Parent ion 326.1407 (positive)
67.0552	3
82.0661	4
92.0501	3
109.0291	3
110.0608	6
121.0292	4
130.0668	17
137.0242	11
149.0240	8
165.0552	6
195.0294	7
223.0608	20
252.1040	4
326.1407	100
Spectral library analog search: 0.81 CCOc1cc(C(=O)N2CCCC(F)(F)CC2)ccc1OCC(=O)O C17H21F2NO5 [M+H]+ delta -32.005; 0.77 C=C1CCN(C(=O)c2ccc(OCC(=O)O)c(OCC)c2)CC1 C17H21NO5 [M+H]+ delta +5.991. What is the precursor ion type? [M+H]+. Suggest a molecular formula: C16H20FNO5. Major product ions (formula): 252.1040 C13H15FNO3+; 223.0608 C11H11O5+; 195.0294 C9H7O5+; 130.0668 C6H9FNO+; 82.0661 C5H8N+; 67.0552 C5H7+. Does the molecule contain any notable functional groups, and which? carboxylic acid; amide; benzene ring; pyrrolidine. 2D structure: CCOc1cc(C(=O)N2CC(C)C(F)C2)ccc1OCC(=O)O. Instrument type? Bruker timsTOF Pro 2. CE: 20/40/60 eV combined. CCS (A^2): 179.8.
